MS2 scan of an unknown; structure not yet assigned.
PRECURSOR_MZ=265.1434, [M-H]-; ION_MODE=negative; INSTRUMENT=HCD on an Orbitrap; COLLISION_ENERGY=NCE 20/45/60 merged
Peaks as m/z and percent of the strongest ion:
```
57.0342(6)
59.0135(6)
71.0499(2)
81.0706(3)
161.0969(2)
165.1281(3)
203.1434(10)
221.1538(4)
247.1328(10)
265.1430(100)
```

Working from [M-H]-: M = 265.1434 + 1.0073 = 266.1507 Da.
A 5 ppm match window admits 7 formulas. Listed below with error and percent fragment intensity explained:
C9H23N4O3P -0.4 ppm, 79%
C10H23ClN4O2 -1.0 ppm, 73%
C15H22O4 -4.3 ppm, 100%
Selected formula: C15H22O4 (error -4.3 ppm, RDBE 5).
MS2 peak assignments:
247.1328 C15H19O3-, loss of water (H2O)
221.1538 C14H21O2-, loss of carbon dioxide (CO2)
203.1434 C14H19O-, loss of CH2O3
59.0135 C2H3O2-, loss of C13H18O2; acetate or sugar cross-ring ion
57.0342 C3H5O-, loss of C12H16O3
So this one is Cyperanic acid, C15H22O4, with SMILES OC(=O)C(=C)C1CCC2(C)CCC(O)C2(C(C)=O)C1.
Biosynthetic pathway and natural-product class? Terpenoids; Sesquiterpenoids; Iphionane sesquiterpenoids
